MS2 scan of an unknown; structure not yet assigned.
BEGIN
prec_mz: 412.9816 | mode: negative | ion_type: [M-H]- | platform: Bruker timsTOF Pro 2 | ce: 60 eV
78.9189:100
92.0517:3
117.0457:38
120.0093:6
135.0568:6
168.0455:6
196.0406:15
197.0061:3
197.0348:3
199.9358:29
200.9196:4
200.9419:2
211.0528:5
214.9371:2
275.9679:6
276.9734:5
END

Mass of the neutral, [M-H]- basis: 412.9816 + 1.0073 = 413.9889 Da
Allowing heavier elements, C15H15BrN2O5S fits at +0.9 ppm (RDBE 9).
Taking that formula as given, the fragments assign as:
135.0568 C7H7N2O-, loss of C8H7BrO4S
117.0457 C7H5N2-, loss of C8H9BrO5S
78.9189 Br-, loss of C15H14N2O5S; bromide
Fragmentation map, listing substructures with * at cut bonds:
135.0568 *Nc1ccccc1C(N)=O
The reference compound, COc1cc(S(=O)(=O)Nc2ccccc2C(N)=O)c(OC)cc1Br, has the formula C15H15BrN2O5S.
